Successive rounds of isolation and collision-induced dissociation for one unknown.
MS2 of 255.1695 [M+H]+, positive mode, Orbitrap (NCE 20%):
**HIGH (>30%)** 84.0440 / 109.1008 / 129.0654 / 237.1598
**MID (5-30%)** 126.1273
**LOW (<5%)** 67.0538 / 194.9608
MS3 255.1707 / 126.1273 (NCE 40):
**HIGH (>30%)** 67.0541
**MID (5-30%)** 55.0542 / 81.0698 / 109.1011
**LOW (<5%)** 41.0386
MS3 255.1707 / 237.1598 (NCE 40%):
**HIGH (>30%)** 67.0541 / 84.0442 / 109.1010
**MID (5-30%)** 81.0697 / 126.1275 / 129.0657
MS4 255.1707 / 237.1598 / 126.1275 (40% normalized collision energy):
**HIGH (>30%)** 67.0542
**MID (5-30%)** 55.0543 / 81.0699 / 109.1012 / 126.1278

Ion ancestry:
C13H23N2O3+, minus C5H7NO3 gives C8H16N+
C13H23N2O3+, minus H2O gives C13H21N2O2+, minus C5H5NO2 gives C8H16N+
1. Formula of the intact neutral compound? C13H22N2O3
2. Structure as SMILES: CC1CCCC(O)(CNC(=O)C2CCC(=O)N2)C1
